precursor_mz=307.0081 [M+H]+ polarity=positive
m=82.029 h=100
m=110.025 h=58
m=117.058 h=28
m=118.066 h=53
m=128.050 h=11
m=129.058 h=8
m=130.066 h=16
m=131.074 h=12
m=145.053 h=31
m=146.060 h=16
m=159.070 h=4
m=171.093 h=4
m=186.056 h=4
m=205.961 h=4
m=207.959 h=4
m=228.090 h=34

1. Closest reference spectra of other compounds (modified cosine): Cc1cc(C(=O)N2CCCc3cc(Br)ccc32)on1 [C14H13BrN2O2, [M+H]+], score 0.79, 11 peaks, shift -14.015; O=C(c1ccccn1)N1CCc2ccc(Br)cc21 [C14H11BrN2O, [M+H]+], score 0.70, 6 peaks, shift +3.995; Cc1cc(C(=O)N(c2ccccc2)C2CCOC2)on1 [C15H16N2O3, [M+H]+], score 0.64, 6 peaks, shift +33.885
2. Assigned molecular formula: C13H11BrN2O2
3. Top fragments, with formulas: 118.066 C8H8N+, 110.025 C5H4NO2+, 82.029 C4H4NO+
4. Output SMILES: Cc1cc(C(=O)N2CCc3ccc(Br)cc32)on1
5. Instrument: Bruker timsTOF Pro 2
6. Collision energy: 40 eV
7. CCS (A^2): 158.8
